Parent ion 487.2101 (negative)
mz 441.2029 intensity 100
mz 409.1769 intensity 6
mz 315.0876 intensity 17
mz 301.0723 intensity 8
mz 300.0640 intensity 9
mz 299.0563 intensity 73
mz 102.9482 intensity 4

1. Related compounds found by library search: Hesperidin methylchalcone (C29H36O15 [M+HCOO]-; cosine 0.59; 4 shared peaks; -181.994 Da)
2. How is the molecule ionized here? [M+HCOO]-
3. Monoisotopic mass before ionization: 442.2117
4. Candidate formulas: C25H26N6O2 (+0.4 ppm), C20H26F4N6O (+3.3 ppm), C16H33Cl2FN8O (-4.4 ppm); 71 CHNOPSFCl formulas within 5 ppm
5. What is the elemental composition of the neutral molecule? C25H26N6O2
6. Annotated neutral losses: CH2O2 (formic acid from the adduct) to 441.2029
7. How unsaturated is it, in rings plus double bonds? 16
8. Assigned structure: C#Cc1cccc(Nc2ncnc3cc(OC)c(NC(=O)N4CC5CCN(C)C5C4)cc23)c1
9. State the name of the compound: Theliatinib
10. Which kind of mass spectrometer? Orbitrap ID-X, MSn scans merged into one pseudo-MS2
11. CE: NCE 15/20/40/60 merged
